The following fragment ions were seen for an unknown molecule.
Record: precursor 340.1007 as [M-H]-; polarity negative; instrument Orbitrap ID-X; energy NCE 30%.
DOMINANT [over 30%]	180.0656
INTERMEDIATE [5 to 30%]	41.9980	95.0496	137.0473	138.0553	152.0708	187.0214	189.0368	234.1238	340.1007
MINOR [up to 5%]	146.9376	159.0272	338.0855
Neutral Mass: 341.1086
Precursor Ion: C19H18NO3S-
Fragments: 189.0368 C11H9OS-, 187.0214 C11H7OS-, 180.0656 C9H10NO3-, 152.0708 C8H10NO2-, 138.0553 C7H8NO2-, 137.0473 C7H7NO2-, 95.0496 C6H7O-, 41.9980 CNO-
Diagnostic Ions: 41.9980 = cyanate
Formula: C19H19NO3S
Rdbe: 11
Groups: amide; alcohol; benzene ring; furan; thiophene
Smiles: c1sccc1-c1ccc(C(O)CNC(=O)c2cc(C)oc2C)cc1
